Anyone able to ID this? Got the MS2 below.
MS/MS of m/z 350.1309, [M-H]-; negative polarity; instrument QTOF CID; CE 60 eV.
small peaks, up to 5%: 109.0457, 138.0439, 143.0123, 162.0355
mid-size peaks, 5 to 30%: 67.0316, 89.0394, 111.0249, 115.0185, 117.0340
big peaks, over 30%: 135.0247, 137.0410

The [M-H]- assignment implies a neutral mass of 350.1309 + 1.0073 = 351.1382 Da.
Elemental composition C20H18FN3O2 (-0.4 ppm, RDBE 13), picked from 63 formulas within 10 ppm.
Candidate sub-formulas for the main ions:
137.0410 C8H6FO-, loss of C12H11N3O
135.0247 C8H4FO-, loss of C12H13N3O
117.0340 C8H5O-, loss of C12H12FN3O
111.0249 C6H4FO-, loss of C14H13N3O
89.0394 C7H5-, loss of C13H12FN3O2
Fragment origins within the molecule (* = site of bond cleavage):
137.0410 *C1Cc2cc(F)ccc2O1
135.0247 *C1Cc2cc(F)ccc2O1
117.0340 *c1ccc2c(c1)CC(*)O2
111.0249 *Oc1ccc(F)cc1*
Record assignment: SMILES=O=C(NCc1cccc(Cn2cccn2)c1)C1Cc2cc(F)ccc2O1; formula=C20H18FN3O2
